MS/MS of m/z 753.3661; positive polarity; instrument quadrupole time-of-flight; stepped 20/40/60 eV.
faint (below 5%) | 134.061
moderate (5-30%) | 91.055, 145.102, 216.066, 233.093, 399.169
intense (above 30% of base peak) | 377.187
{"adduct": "[2M+H]+", "formula": "C23H24N2O3", "fragments": "377.187 C23H25N2O3+, 233.093 C12H13N2O3+, 216.066 C12H10NO3+", "name": "4-[(2,5-dioxopyrrolidin-1-yl)methyl]-N-[(1-phenylcyclobutyl)methyl]benzamide", "smiles": "C(c1ccc(C(=O)NCC2(c3ccccc3)CCC2)cc1)N1C(=O)CCC1=O"}
